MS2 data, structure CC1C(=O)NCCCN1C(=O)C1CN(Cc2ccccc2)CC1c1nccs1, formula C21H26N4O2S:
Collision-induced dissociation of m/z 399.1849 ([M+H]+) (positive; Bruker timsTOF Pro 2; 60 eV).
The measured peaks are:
strong (>30%): 91.055 [C7H7+]
medium (5-30%): 124.022 [C6H6NS+] 152.017 [C7H6NOS+]
weak (<5%): 84.081 [C5H10N+] 123.014 [C6H5NS+] 151.033 [C7H7N2S+]
CCS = 193.5
